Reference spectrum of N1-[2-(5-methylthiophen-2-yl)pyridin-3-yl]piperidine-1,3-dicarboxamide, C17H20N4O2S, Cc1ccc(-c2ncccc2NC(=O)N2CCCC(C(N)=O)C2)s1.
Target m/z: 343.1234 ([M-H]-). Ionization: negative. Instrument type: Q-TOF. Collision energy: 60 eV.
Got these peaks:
peaks = [(80.050, 2), (117.045, 2), (127.087, 100), (131.061, 11), (155.061, 11)]
